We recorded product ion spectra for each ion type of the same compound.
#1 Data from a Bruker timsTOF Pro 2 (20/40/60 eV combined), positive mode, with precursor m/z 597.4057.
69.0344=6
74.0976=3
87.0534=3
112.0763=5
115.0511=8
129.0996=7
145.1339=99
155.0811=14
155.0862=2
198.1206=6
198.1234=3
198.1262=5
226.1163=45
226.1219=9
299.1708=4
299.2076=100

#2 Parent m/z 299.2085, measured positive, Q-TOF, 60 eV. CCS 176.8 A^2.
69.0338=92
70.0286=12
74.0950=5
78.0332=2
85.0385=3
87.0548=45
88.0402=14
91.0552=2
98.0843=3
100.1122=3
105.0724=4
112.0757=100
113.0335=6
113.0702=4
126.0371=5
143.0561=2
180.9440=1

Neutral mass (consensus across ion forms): 298.1992 from 597.4057 as [2M+H]+; 298.2012 from 299.2085 as [M+H]+
formula: C14H26N4O3
fragments: from the [M+H]+ precursor, 113.0335 C4H5N2O2+, 112.0757 C6H10NO+, 87.0548 C3H7N2O+, 70.0286 C3H4NO+, 69.0338 C4H5O+
name: N-(butan-2-yl)-2-({[2-(cyclopropylformamido)ethyl]carbamoyl}amino)propanamide
smiles: CCC(C)NC(=O)C(C)NC(=O)NCCNC(=O)C1CC1
